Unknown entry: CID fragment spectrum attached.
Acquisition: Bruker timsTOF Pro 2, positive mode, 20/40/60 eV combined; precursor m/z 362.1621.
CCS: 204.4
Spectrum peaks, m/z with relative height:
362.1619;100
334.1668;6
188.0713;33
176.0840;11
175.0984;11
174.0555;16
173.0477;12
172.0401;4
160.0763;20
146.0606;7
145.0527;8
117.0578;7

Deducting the [M+H]+ adduct from the precursor gives 362.1621 - 1.0073 = 361.1548 Da.
There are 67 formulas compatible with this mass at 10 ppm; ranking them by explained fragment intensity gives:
C17H20FN5O3 -0.5 ppm, 100%
C18H24N3O3P -2.0 ppm, 100%
C19H24ClN3O2 -2.4 ppm, 100%
C20H19N5O2 +2.6 ppm, 100%
Result: C20H19N5O2 (+2.6 ppm, RDBE 14). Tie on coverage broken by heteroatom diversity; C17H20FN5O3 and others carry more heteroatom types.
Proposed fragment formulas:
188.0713 C11H10NO2+, loss of C9H10N4
175.0984 C9H11N4+, loss of C11H9NO2
174.0555 C10H8NO2+, loss of C10H12N4
160.0763 C10H10NO+, loss of C10H10N4O
146.0606 C9H8NO+, loss of C11H12N4O
Fragment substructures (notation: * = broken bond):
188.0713 *C(=O)c1ccc2c(c1)C(C)(C)C(=O)N2
175.0984 *Nc1ccc(-c2nc(C)n[nH]2)cc1
160.0763 *c1ccc2c(c1)C(C)(C)C(=O)N2
Taken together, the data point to 3,3-dimethyl-N-[4-(3-methyl-1H-1,2,4-triazol-5-yl)phenyl]-2-oxo-2,3-dihydro-1H-indole-5-carboxamide (C20H19N5O2; Cc1n[nH]c(-c2ccc(NC(=O)c3ccc4c(c3)C(C)(C)C(=O)N4)cc2)n1).
